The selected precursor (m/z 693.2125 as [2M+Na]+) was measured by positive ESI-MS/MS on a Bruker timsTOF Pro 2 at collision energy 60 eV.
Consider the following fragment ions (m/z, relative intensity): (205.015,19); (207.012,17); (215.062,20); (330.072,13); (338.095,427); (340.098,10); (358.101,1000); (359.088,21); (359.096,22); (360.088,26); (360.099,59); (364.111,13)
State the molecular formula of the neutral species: C13H19F2N3O3S. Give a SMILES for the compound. O=S(=O)(NCC1CCCCC1(F)F)c1cnn2c1OCCC2.
